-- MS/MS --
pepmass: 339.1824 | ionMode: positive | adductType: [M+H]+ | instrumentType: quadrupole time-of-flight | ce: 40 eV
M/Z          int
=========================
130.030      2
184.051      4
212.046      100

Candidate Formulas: C14H25F3N4S (-0.2 ppm), C19H22N4O2 (+2.5 ppm), C12H27FN6S2 (+8.5 ppm); 38 CHNOPSFCl formulas within 10 ppm
Formula: C19H22N4O2
Fragments: 212.046 C11H6N3O2+; 184.051 C10H6N3O+
Groups: amide; benzene ring; pyrazole; pyrimidine
Smiles: c1(=O)nc2c(C(=O)N(CC3CC3C)C(C)C)c[nH]n2c2ccccc12
